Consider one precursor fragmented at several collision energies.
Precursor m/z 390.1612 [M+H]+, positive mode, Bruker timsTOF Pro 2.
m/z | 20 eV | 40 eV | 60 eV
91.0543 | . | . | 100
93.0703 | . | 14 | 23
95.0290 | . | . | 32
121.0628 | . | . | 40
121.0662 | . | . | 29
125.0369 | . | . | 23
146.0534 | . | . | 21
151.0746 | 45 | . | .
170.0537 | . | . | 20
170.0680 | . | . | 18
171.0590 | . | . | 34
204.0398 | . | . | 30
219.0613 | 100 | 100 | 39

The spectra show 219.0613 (C13H9F2O+) as the strongest signal at low energy, with 91.0543 (C7H7+) taking its place at high energy.
1. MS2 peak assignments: 219.0613 C13H9F2O+, 95.0290 C6H4F+, 91.0543 C7H7+
2. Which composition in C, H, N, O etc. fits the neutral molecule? C20H21F2N3O3
3. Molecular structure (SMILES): CCN1CCN(C(=O)NCc2ccc(Oc3ccccc3F)c(F)c2)CC1=O
4. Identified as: 4-ethyl-N-{[3-fluoro-4-(2-fluorophenoxy)phenyl]methyl}-3-oxopiperazine-1-carboxamide
